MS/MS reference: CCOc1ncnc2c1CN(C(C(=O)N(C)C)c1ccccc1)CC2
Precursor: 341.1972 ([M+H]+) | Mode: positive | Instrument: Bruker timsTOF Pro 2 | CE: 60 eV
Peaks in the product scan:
(240.1138 0.05) (C14H14N3O+)
(137.0712 0.04) (C7H9N2O+)
(134.0966 0.94) (C9H12N+)
(123.0551 0.03) (C6H7N2O+)
(118.0653 0.26) (C8H8N+)
(91.0543 1.00) (C7H7+)
